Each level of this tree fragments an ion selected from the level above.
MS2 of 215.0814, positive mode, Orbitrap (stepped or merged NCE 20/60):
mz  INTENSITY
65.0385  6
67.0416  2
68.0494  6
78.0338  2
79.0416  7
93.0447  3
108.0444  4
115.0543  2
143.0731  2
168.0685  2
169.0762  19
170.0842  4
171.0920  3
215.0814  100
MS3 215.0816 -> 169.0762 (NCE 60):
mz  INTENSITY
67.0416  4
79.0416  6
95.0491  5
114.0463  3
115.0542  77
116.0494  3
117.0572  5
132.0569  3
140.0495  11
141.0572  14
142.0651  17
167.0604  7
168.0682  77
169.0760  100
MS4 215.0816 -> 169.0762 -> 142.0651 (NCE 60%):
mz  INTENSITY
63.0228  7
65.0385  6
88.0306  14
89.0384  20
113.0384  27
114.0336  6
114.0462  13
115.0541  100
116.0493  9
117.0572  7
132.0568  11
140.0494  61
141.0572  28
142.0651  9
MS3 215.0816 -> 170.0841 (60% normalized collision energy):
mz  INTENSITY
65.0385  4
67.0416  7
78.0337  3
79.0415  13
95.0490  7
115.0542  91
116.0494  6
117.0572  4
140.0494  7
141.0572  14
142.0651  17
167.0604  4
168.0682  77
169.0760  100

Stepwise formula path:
C12H11N2O2+ -(CH2O2)-> C11H9N2+ -(CHN)-> C10H8N+
C12H11N2O2+ -(CHO2)-> C11H10N2+
adduct	[M+H]+
formula	C12H10N2O2
smiles	O=C(O)c1ccc(Nc2cccnc2)cc1
